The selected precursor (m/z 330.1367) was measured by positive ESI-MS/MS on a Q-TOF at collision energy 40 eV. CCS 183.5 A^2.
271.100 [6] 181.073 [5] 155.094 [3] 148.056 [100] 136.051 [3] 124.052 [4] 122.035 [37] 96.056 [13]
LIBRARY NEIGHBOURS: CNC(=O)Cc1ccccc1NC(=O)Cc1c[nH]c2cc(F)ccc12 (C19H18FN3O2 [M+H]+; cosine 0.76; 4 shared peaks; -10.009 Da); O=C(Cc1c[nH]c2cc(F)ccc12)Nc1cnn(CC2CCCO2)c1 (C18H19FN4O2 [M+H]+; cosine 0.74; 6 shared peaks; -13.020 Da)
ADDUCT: [M+H]+
NEUTRAL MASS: 329.1288
CANDIDATE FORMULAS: C13H17F2N5O3 (-1.6 ppm), C16H16FN5O2 (+1.9 ppm), C12H22ClF2N3O3 (-7.1 ppm); 45 CHNOPSFCl formulas within 10 ppm
FORMULA: C16H16FN5O2
FRAGMENTS: 148.056 C9H7FN+, 122.035 C5H4N3O+, 96.056 C4H6N3+
SMILES: CNC(=O)Cn1cc(NC(=O)Cc2c[nH]c3cc(F)ccc23)cn1
